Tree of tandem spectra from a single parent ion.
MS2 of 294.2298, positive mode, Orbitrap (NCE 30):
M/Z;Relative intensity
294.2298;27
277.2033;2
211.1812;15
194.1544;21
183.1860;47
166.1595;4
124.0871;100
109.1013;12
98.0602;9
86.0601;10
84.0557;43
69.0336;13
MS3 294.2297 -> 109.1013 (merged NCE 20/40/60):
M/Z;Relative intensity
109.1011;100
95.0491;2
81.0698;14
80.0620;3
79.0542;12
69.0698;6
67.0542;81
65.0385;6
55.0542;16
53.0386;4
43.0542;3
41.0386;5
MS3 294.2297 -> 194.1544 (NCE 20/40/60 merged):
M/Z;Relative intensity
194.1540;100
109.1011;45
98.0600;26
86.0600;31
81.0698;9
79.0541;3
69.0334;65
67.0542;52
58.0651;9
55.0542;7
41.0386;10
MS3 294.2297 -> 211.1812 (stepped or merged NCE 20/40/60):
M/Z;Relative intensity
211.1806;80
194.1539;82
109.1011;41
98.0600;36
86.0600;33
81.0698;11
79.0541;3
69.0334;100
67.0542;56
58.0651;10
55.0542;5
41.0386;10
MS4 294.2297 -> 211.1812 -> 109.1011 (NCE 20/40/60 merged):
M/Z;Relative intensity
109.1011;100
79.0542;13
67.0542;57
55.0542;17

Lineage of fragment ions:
C15H28N5O+ -(C7H15N5O)-> C8H13+
C15H28N5O+ -(C3H8N4)-> C12H20NO+
C15H28N5O+ -(C3H5N3)-> C12H23N2O+ -(C4H10N2O)-> C8H13+
- Which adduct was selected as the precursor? [M+H]+
- Determine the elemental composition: C15H27N5O
- Structure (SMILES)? CC(C)(C(=O)NCC1CCC(CN)CC1)n1ccc(N)n1
